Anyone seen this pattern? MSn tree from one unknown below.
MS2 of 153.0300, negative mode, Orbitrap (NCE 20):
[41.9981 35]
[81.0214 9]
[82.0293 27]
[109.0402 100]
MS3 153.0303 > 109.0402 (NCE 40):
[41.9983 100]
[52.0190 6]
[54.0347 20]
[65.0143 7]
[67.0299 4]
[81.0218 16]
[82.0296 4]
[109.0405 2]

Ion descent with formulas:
C6H5N2O3- -(CO2)-> C5H5N2O-
{"adduct": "[M-H]-", "formula": "C6H6N2O3", "smiles": "O=C(O)Cn1cccnc1=O"}
